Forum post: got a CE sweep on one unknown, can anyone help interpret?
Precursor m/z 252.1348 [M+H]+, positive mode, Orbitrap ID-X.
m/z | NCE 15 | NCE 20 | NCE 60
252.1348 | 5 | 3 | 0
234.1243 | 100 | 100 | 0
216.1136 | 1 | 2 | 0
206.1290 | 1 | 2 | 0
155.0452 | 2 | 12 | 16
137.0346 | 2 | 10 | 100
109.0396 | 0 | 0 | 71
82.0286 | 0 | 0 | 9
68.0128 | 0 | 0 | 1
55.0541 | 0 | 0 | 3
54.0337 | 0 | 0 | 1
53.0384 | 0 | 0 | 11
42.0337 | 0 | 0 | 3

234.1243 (C12H16N3O2+) rules the low-energy spectrum, and 137.0346 (C6H5N2O2+) rules the high-energy one.
1. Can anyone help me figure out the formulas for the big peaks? 234.1243 C12H16N3O2+; 155.0452 C6H7N2O3+; 137.0346 C6H5N2O2+; 109.0396 C5H5N2O+; 53.0384 C4H5+
2. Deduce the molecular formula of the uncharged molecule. C12H17N3O3
3. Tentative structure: CC1CCN(C(=O)c2c(C(=O)O)cnn2C)CC1
